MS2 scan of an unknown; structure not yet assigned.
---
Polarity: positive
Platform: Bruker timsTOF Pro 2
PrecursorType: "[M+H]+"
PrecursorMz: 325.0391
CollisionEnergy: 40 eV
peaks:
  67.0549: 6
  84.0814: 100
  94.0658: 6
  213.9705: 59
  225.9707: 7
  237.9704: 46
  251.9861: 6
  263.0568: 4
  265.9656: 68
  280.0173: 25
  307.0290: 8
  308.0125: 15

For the [M+H]+ case the neutral comes to 325.0391 - 1.0073 = 324.0318 Da.
There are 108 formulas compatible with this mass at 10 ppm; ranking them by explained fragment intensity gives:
C12H12ClF3N2OS +2.2 ppm, 100%
C11H12F3N2O2PS +2.8 ppm, 100%
C10H9ClN8OS +3.0 ppm, 100%
C9H9N8O2PS +3.5 ppm, 100%
C13H10FN2O5P +2.1 ppm, 99%
C12H12ClF3N2OS and C10H9ClN8OS tie on the fragments. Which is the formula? C12H12ClF3N2OS (+2.2 ppm, RDBE 6).
So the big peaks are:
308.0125 C12H10ClF3NOS+, loss of ammonia (H3N)
307.0290 C12H11ClF3N2S+, loss of water (H2O)
280.0173 C11H10ClF3NS+, loss of formamide (or NH3 + CO) (CH3NO)
265.9656 C9H4ClF3NOS+, loss of C3H9N
251.9861 C9H6ClF3NS+, loss of C3H7NO
237.9704 C8H4ClF3NS+, loss of C4H9NO
225.9707 C7H4ClF3NS+, loss of C5H9NO
213.9705 C6H4ClF3NS+, loss of C6H9NO
84.0814 C5H10N+, loss of C7H3ClF3NOS
Structure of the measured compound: 3-{[3-chloro-5-(trifluoromethyl)pyridin-2-yl]sulfanyl}azepan-2-one, C12H12ClF3N2OS, FC(F)(F)c1cnc(SC2CCCCNC2=O)c(Cl)c1.
